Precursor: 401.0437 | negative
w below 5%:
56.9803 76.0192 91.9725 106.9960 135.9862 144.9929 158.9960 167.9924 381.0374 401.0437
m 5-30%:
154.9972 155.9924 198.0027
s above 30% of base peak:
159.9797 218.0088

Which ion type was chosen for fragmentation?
[M-H]-
So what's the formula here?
C16H16F2N2O4S2
Write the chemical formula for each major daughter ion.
218.0088 C8H6F2NO2S-, 198.0027 C8H5FNO2S-, 159.9797 C6H2F2OS-
Q: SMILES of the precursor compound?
NC(=O)COc1c(F)cc(SCCNS(=O)(=O)c2ccccc2)cc1F
What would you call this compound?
PEPA
Which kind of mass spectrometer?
Orbitrap ID-X, MSn scans merged into one pseudo-MS2
Collision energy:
NCE 15/20/40/60 merged
